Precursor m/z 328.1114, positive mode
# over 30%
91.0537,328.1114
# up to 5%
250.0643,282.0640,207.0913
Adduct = [M+H]+
Neutral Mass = 327.1041
Formula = C17H17N3O2S
Precursor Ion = C17H18N3O2S+
Rdbe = 11
Smiles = COc1ccc(-c2n[nH]c(=S)n2Cc2ccccc2)cc1OC
Instrument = Orbitrap ID-X
Collision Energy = NCE 20
